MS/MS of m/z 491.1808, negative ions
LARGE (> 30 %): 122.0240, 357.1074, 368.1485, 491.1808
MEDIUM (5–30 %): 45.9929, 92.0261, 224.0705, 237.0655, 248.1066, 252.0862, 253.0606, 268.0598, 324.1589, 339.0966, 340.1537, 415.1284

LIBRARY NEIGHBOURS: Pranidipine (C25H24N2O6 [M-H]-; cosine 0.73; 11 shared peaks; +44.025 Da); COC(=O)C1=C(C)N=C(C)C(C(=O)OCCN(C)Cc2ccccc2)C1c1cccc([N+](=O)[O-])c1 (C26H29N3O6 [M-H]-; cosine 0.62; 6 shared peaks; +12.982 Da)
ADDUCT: [M-H]-
FORMULA: C27H28N2O7
FRAGMENTS: 368.1485 C21H22NO5-, 357.1074 C18H17N2O6-, 122.0240 C6H4NO2-
RDBE: 15
CLASS: Pyridines and derivatives / Hydropyridines
SMILES: COCCOC(=O)C1=C(C)NC(C)=C(C(=O)OCC=Cc2ccccc2)C1c1cccc([N+](=O)[O-])c1
NAME: cilnidipine
INSTRUMENT: Orbitrap ID-X
COLLISION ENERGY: 20% (normalized)
